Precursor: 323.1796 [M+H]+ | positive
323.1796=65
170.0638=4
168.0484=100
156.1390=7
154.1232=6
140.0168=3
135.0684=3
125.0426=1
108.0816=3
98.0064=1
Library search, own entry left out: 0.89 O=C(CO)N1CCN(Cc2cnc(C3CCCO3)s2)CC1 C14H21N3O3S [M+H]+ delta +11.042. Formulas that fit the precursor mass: C10H26N8S2 (+0.4 ppm), C17H26N2O2S (+2.6 ppm), C19H27ClO2 (+7.3 ppm), C14H22N6O3 (-9.4 ppm); 29 CHNOPSFCl formulas within 10 ppm. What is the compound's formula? C17H26N2O2S. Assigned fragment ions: 170.0638 C8H12NOS+, 168.0484 C8H10NOS+, 156.1390 C9H18NO+, 154.1232 C9H16NO+. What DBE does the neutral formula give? 6. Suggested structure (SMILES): CCOC1CC2(CCN(Cc3cnc(C4CCCO4)s3)C2)C1. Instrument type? Bruker timsTOF Pro 2. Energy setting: 20 eV. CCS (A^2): 184.5.
